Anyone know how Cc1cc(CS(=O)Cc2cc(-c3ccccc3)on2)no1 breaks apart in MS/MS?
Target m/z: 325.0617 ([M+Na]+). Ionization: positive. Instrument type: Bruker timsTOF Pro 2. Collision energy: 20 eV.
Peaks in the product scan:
167.0016:98 168.9993:3 181.0490:3 229.0173:100 231.0112:3 295.0502:9 325.0622:80
CCS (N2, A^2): 172.8
